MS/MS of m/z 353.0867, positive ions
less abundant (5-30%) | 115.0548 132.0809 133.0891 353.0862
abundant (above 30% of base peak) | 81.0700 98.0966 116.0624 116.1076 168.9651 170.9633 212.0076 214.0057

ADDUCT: [M+H]+
NEUTRAL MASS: 352.0786
FORMULA: C16H21BrN2O2
PRECURSOR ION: C16H22BrN2O2+
FRAGMENTS: 212.0076 C9H11BrN+; 168.9651 C7H6Br+; 133.0891 C9H11N+; 116.1076 C6H14NO+; 116.0624 C9H8+; 115.0548 C9H7+; 98.0966 C6H12N+; 81.0700 C6H9+
SMILES: O=C(NC1CCCCC1O)NC1CC1c1ccc(Br)cc1
NAME: 3-[(1R,2S)-2-(4-bromophenyl)cyclopropyl]-1-[(1S,2S)-2-hydroxycyclohexyl]urea
INSTRUMENT: Bruker timsTOF Pro 2
COLLISION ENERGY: 20/40/60 eV combined
CCS: 176.1
